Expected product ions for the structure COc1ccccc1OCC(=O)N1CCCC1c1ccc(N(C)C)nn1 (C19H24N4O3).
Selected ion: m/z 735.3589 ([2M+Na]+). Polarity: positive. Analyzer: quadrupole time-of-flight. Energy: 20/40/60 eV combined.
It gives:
abundant, over 30% | 379.1747
less abundant, 5 to 30% | 233.1399
low abundance, up to 5% | 215.1264 159.0776
